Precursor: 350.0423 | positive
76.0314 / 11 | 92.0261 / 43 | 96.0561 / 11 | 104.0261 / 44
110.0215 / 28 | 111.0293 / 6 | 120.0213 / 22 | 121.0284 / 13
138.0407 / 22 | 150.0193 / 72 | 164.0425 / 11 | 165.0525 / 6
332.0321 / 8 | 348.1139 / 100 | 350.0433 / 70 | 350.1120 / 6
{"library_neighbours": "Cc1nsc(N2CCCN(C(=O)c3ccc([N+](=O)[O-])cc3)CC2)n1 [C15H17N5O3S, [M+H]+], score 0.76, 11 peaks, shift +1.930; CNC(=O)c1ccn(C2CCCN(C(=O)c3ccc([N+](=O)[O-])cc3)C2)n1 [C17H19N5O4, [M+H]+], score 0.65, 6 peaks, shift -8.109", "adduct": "[M+H]+", "neutral_mass": "349.0344", "candidate_formulas": "C12H10F3N3O4S (+1.8 ppm), C11H9F2N3O8 (-2.1 ppm), C16H2F3N7 (+7.6 ppm); 121 CHNOPSFCl formulas within 10 ppm", "formula": "C12H10F3N3O4S", "fragments": "332.0321 C12H9F3N3O3S+; 164.0425 C5H5F3N3+; 121.0284 C7H5O2+; 96.0561 C4H6N3+", "smiles": "O=C(O)c1ccc(S(=O)(=O)Nc2cnn(CC(F)(F)F)c2)cc1", "instrument": "Bruker timsTOF Pro 2", "collision_energy": "20/40/60 eV combined", "ccs": "179.3"}
